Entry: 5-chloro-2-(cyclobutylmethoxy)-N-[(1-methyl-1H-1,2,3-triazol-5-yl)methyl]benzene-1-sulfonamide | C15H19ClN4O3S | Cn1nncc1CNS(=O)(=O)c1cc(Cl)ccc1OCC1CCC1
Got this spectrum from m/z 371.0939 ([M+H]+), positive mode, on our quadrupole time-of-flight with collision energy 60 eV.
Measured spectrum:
(69.0450; 4)
(83.0481; 3)
(84.0560; 100)
(97.0513; 11)
(111.0670; 41)
(113.0825; 46)
(142.9898; 3)
CCS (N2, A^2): 188.7
